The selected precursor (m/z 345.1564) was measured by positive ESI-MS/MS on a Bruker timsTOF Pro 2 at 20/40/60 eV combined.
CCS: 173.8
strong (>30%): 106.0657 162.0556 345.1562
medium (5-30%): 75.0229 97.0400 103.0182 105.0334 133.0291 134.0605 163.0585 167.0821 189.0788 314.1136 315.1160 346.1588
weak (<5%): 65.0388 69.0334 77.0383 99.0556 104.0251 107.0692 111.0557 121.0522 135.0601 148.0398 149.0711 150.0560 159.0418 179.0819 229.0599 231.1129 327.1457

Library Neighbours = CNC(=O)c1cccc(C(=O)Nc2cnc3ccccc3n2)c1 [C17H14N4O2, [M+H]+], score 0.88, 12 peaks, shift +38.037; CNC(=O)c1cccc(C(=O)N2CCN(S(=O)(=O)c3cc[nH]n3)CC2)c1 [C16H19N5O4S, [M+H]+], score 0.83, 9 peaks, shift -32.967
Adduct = [M+H]+
Neutral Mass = 344.1485
Candidate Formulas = C17H20N4O4 (+1.9 ppm), C16H25ClN2O4 (-3.4 ppm), C13H24F3N2O3P (+4.2 ppm); 61 CHNOPSFCl formulas within 10 ppm
Formula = C17H20N4O4
Fragments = 314.1136 C16H16N3O4+; 167.0821 C8H11N2O2+; 162.0556 C9H8NO2+; 134.0605 C8H8NO+; 133.0291 C8H5O2+; 106.0657 C7H8N+; 103.0182 C7H3O+; 97.0400 C4H5N2O+
Diagnostic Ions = 105.0334 = benzoyl
Smiles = N(C(=O)c1cccc(C(=O)NC)c1)C1COCC1Oc1cnn(C)c1
